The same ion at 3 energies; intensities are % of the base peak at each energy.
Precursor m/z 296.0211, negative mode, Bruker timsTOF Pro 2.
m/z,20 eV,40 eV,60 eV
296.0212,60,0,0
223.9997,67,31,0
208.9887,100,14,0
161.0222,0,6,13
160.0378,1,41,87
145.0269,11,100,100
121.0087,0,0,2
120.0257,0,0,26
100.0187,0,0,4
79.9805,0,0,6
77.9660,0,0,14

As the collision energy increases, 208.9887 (C7H4F3O2S-) gives way to 145.0269 (C7H4F3-) as the dominant ion.
ADDUCT: [M-H]-
FRAGMENTS: 223.9997 C7H5F3NO2S-, 208.9887 C7H4F3O2S-, 145.0269 C7H4F3-, 77.9660 NO2S-
FORMULA: C10H10F3NO4S
SMILES: CC(NS(=O)(=O)c1cccc(C(F)(F)F)c1)C(=O)O
NAME: 2-[3-(trifluoromethyl)benzenesulfonamido]propanoic acid
